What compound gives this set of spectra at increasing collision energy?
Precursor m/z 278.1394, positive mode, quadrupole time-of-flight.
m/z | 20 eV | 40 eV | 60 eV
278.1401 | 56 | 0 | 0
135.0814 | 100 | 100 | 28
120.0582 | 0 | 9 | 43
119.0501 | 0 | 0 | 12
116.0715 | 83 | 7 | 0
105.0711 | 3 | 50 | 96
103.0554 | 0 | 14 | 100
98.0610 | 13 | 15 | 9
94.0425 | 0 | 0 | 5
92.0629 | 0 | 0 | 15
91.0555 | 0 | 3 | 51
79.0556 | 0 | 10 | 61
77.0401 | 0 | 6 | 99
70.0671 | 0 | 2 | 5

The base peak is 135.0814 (C9H11O+) when the collision energy is low and 103.0554 (C8H7+) when it is high.
- What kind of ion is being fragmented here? [M+H]+
- MS2 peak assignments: 135.0814 C9H11O+, 120.0582 C8H8O+, 119.0501 C8H7O+, 116.0715 C5H10NO2+, 105.0711 C8H9+, 103.0554 C8H7+, 98.0610 C5H8NO+, 92.0629 C7H8+
- Formula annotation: C15H19NO4
- Report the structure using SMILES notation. COc1cccc(C(C)C(=O)N2CCC(C(=O)O)C2)c1
